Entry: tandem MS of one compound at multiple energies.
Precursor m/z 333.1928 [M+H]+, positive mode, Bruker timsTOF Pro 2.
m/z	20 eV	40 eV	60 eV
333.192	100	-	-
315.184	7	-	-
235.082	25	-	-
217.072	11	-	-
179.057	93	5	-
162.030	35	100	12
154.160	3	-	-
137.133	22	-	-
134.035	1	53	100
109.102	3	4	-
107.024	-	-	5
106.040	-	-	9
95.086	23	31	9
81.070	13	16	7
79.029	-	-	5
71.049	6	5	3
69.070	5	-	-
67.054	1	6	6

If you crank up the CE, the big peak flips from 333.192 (C17H25N4O3+) to 134.035 (C6H4N3O+).
Q: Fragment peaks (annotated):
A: 235.082 C10H11N4O3+, 217.072 C10H9N4O2+, 179.057 C7H7N4O2+, 162.030 C7H4N3O2+, 137.133 C10H17+, 134.035 C6H4N3O+, 95.086 C7H11+, 81.070 C6H9+
Q: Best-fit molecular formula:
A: C17H24N4O3
Q: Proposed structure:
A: CCC(CC)C1CC(NC(=O)c2ccc3[nH]c(=O)[nH]c3n2)CCO1
